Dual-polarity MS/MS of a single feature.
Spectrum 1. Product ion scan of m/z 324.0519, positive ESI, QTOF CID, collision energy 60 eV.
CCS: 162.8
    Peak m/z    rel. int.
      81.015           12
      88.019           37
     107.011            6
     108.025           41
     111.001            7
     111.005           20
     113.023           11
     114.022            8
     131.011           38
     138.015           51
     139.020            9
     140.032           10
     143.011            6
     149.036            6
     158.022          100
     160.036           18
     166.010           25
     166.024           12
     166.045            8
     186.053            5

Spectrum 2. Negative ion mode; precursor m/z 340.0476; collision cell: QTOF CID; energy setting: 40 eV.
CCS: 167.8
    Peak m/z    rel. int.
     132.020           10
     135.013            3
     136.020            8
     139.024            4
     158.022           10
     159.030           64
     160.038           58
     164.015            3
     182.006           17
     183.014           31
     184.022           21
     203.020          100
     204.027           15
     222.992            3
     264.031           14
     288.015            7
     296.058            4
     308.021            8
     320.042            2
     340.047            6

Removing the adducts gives 341.0552 from 324.0519 as [M+H-H2O]+, 341.0549 from 340.0476 as [M-H]-.
Chemical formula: C12H14F3NO5S. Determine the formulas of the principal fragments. from the [M-H]- precursor, 308.021 C11H9F3NO4S-, 184.022 C8H4F2NO2-, 182.006 C8H2F2NO2-, 160.038 C7H5F3N-, 158.022 C7H3F3N-. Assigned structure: COC(C)CS(=O)(=O)Nc1ccc(C(=O)O)c(C(F)(F)F)c1.
